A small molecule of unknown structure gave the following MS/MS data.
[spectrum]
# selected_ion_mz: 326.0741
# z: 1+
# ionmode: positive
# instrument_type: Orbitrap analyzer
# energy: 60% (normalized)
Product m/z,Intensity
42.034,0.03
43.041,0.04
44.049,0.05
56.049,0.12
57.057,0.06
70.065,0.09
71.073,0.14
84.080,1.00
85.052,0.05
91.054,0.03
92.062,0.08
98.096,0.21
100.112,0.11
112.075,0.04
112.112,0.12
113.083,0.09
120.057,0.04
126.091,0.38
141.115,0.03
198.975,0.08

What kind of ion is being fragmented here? [M+H]+. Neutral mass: 325.0677. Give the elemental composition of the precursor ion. C15H21BrNO2+. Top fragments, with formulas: 126.091 C7H12NO+; 112.112 C7H14N+; 98.096 C6H12N+; 84.080 C5H10N+; 71.073 C4H9N+. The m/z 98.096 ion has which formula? C6H12N+. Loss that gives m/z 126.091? C8H9BrO. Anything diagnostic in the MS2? 84.080 = tetrahydropyridinium (piperidine type). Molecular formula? C15H20BrNO2. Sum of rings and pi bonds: 6. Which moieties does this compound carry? amide; benzene ring; piperidine; aryl bromide. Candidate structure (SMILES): Cc1cc(OCC(=O)N2CCC(C)CC2)ccc1Br. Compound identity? 1-[(4-bromo-3-methylphenoxy)acetyl]-4-methylpiperidine.
